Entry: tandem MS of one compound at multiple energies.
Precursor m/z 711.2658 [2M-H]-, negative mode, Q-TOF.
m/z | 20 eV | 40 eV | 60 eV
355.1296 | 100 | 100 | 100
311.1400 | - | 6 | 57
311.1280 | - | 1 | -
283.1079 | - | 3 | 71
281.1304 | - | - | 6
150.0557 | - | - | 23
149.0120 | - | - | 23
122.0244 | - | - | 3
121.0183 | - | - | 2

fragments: 355.1296 C19H19N2O5-, 311.1400 C18H19N2O3-, 283.1079 C16H15N2O3-, 150.0557 C8H8NO2-
formula: C19H20N2O5
smiles: CN(CC(=O)Nc1ccc2c(c1)OCCO2)Cc1cccc(C(=O)O)c1
